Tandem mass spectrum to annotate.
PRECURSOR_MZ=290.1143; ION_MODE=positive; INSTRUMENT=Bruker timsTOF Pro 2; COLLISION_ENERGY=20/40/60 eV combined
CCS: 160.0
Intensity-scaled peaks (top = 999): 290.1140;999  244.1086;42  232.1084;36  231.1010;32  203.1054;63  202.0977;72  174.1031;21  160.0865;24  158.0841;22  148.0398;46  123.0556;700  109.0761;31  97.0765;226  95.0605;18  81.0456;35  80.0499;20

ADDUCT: [M+H]+
FORMULA: C14H15N3O4
SMILES: C(=O)(O)COc1cccc(NC(=O)c2cc(C)nn2C)c1
